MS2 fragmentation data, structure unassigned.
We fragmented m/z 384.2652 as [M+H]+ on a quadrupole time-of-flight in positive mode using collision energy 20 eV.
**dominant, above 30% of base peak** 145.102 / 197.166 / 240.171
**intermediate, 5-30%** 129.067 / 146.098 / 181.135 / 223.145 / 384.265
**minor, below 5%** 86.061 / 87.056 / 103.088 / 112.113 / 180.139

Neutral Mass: 383.2573
Formula: C23H33N3O2
Smiles: CC(=O)N1CCN(C(=O)NC2CC(C)(C)c3ccccc32)CC12CCCCC2
